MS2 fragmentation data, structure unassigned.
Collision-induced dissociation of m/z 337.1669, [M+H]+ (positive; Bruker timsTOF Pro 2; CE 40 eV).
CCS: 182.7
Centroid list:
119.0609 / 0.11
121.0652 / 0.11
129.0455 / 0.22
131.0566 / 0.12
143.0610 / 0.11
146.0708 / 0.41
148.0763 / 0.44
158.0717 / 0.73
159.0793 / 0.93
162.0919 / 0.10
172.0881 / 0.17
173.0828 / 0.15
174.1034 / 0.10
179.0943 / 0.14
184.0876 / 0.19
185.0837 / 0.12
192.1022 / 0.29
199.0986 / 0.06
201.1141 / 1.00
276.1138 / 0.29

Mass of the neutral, [M+H]+ basis: 337.1669 - 1.0073 = 336.1596 Da
For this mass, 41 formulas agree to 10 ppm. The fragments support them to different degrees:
C16H21FN4O3 -0.4 ppm, 100%
C19H20N4O2 +3.0 ppm, 100%
C12H17FN10O +7.6 ppm, 100%
Tie-break: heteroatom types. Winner C19H20N4O2 (+3.0 ppm, RDBE 12); runner-up C16H21FN4O3 needs more element kinds.
Annotated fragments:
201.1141 C11H13N4+, loss of C8H8O2
159.0793 C11H11O+, loss of C8H10N4O
158.0717 C9H8N3+, loss of C10H13NO2
148.0763 C9H10NO+, loss of C10H11N3O
146.0708 C8H8N3+, loss of C11H13NO2
Suggested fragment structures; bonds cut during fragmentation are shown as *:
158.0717 *Cc1nc(N)c2ccccc2n1
146.0708 *c1nc(N)c2ccccc2n1
Structure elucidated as C(c1nc(N)c2ccccc2n1)N1CCOC(c2cccc(O)c2)C1; its formula is C19H20N4O2.
